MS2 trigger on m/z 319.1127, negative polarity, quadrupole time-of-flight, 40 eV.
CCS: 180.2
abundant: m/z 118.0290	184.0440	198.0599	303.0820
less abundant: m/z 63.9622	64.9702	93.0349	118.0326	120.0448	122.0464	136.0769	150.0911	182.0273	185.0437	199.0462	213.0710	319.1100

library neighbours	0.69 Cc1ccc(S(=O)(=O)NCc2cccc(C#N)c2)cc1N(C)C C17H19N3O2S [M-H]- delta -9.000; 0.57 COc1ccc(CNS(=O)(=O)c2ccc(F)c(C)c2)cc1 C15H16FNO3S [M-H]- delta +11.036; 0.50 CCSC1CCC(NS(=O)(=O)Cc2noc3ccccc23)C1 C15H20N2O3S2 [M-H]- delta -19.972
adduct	[M-H]-
neutral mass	320.1195
formula	C16H20N2O3S
precursor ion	C16H19N2O3S-
fragments	198.0599 C9H12NO2S-, 184.0440 C8H10NO2S-, 120.0448 C7H6NO-, 64.9702 HO2S-, 63.9622 O2S-
groups	phenol; aniline nitrogen; sulfonamide; benzene ring
smiles	Cc1ccc(S(=O)(=O)NCc2ccc(O)cc2)cc1N(C)C
